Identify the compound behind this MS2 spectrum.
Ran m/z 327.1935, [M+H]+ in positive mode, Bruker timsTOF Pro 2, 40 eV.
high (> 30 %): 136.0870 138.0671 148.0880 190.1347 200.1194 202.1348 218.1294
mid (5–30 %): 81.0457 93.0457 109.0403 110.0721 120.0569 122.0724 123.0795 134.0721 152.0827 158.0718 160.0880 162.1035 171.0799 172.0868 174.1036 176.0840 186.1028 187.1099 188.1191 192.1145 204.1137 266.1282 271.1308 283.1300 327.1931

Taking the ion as [M+H]+, the neutral mass is 327.1935 - 1.0073 = 326.1862 Da.
Filtering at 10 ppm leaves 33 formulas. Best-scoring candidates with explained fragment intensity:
C14H23FN6O2 -1.3 ppm, 85%
C17H22N6O +2.2 ppm, 100%
C15H27N4O2P -2.9 ppm, 87%
C21H26O3 -6.0 ppm, 81%
C14H26N6OS -8.1 ppm, 82%
Preferred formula C17H22N6O -- +2.2 ppm, RDBE 10, strongest fragment support.
Consistent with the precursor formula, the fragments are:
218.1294 C12H16N3O+, loss of C5H7N3
190.1347 C11H16N3+, loss of C6H7N3O
148.0880 C8H10N3+, loss of C9H13N3O
138.0671 C6H8N3O+, loss of C11H15N3
136.0870 C7H10N3+, loss of C10H13N3O
Parts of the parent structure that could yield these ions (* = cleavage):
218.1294 *C1CN(c2nccc(CO)n2)CC1C1CC1
136.0870 *CC(*)c1nc(C2CC2)n[nH]1
Which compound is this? {2-[(3R,4R)-3-cyclopropyl-4-(3-cyclopropyl-1H-1,2,4-triazol-5-yl)pyrrolidin-1-yl]pyrimidin-4-yl}methanol, C17H22N6O, SMILES OCc1ccnc(N2CC(c3nc(C4CC4)n[nH]3)C(C3CC3)C2)n1.
Isomers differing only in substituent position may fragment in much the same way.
